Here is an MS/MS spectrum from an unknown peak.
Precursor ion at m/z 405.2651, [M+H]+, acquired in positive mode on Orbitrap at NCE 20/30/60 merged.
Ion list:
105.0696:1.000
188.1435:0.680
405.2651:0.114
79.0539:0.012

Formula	C25H32N4O
Class	Organoheterocyclic compounds > Piperidines > Benzylpiperidines
Smiles	Cc1ccccc1CN1CCC(N2CCC(n3c(=O)[nH]c4ccccc43)CC2)CC1
Name	TBPB
